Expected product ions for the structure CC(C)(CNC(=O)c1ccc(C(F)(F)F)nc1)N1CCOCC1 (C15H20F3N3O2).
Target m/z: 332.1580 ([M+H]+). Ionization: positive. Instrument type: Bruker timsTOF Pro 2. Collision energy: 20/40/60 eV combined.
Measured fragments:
88.0758 0.17 C4H10NO+
96.0248 0.05
126.0158 0.07
146.0220 0.69 C6H3F3N+
174.0173 1.00 C7H3F3NO+
245.0904 0.52 C11H12F3N2O+
332.1587 0.51 C15H21F3N3O2+
CCS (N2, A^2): 176.5
